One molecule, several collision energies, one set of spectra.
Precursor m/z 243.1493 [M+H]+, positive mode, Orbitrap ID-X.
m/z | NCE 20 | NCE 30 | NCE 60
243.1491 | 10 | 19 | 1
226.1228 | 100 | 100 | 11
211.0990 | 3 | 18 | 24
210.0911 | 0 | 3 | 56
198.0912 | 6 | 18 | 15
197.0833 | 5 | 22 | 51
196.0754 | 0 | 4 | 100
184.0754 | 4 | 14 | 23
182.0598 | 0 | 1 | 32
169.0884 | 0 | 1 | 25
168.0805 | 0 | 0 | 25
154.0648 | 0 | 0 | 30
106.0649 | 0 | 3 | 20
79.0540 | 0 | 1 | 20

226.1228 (C15H16NO+) is most intense at low collision energy but is overtaken by 196.0754 (C13H10NO+) at high collision energy.
FRAGMENTS: 226.1228 C15H16NO+; 211.0990 C14H13NO+; 210.0911 C14H12NO+; 198.0912 C13H12NO+; 197.0833 C13H11NO+; 196.0754 C13H10NO+; 184.0754 C12H10NO+; 182.0598 C12H8NO+
FORMULA: C15H18N2O
SMILES: CC=C1C2C=C(C)CC1(N)c1ccc(=O)[nH]c1C2
NAME: Huperzine A
